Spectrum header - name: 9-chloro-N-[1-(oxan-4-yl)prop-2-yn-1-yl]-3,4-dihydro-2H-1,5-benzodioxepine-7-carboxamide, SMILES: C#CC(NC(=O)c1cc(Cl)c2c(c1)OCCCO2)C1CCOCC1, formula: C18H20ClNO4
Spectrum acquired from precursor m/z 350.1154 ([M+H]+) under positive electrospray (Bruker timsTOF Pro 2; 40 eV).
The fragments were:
  ProductMz  I(rel) [%]  Annotation
-----------------------------------
     91.054           3       C7H7+
    119.050           2      C8H7O+
    127.031           3     C7H8Cl+
    140.974           2   C6H2ClO2+
    154.990           4   C7H4ClO2+
    155.026           3    C8H8ClO+
    170.985          12   C7H4ClO3+
    182.985          19   C8H4ClO3+
    211.016         100  C10H8ClO3+
